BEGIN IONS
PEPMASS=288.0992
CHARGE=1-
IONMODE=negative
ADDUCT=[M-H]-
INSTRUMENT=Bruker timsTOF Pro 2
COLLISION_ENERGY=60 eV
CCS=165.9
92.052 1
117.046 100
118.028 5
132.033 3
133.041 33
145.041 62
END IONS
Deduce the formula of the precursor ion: C14H14N3O4-
Assign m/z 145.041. C8H5N2O-
Neutral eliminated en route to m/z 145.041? C6H9NO3
Molecular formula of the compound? C14H15N3O4
IHD? 9
Which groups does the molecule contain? carboxylic acid; amide; benzene ring; imidazole
Title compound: 2-[N-cyclopropyl-2-(2-oxo-2,3-dihydro-1H-1,3-benzodiazol-1-yl)acetamido]acetic acid
Proposed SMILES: C1CC1N(CC(=O)O)C(=O)Cn1c(=O)[nH]c2ccccc21
